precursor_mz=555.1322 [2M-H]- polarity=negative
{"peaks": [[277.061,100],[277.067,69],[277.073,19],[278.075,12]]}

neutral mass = 278.0703
formula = C13H11FN2O4
instrument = Bruker timsTOF Pro 2
collision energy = 20 eV
ccs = 221.7
